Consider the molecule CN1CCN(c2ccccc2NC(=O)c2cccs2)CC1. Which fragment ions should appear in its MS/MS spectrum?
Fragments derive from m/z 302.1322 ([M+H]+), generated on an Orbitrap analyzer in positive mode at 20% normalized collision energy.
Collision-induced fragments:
302.1323 999
190.1337 20
187.1104 49
110.9899 96
62.0183 25
